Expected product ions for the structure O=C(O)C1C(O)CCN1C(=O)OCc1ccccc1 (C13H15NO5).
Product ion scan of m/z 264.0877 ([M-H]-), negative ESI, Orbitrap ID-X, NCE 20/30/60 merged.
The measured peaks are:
minor (below 5%): 66.034, 202.087. moderate (5-30%): 41.998, 107.050, 156.029, 264.087. major (above 30% of base peak): 100.003.
